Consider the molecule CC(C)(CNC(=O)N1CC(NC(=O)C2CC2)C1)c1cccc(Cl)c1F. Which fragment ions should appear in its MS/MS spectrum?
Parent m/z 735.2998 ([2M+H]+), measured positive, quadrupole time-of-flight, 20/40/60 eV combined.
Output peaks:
Tall, above 30% of base peak at m/z 368.154; 141.103.
Medium, 5-30% at m/z 167.082.
Short, below 5% at m/z 301.111.
